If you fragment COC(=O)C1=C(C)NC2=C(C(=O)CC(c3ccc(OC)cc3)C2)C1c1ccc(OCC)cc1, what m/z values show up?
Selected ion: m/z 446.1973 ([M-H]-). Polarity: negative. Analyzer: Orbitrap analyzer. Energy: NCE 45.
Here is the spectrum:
92.0269|11 "C6H4O-" / 93.0348|20 "C6H5O-" / 164.0720|27 "C9H10NO2-" / 216.0668|11 "C12H10NO3-" / 254.0826|18 "C15H12NO3-" / 255.0903|20 "C15H13NO3-" / 266.1190|15 "C17H16NO2-" / 309.1010|17 "C18H15NO4-" / 310.1086|16 "C18H16NO4-" / 324.1244|100 "C19H18NO4-" / 356.1293|14 "C23H18NO3-" / 358.1452|40 "C23H20NO3-" / 386.1401|8 "C24H20NO4-" / 402.1350|11 "C24H20NO5-" / 414.1712|8 "C26H24NO4-" / 446.1975|28 "C27H28NO5-"
